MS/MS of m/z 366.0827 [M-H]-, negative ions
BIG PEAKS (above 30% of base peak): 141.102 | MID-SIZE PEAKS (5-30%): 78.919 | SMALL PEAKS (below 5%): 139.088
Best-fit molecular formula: C16H22BrN3O2
Can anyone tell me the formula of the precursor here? C16H21BrN3O2-
What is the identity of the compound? N-[(1R)-1-(4-bromophenyl)ethyl]-3-(carbamoylmethyl)piperidine-1-carboxamide
Write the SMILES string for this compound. CC(NC(=O)N1CCCC(CC(N)=O)C1)c1ccc(Br)cc1
MS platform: Bruker timsTOF Pro 2
Which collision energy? 60 eV
CCS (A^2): 181.4
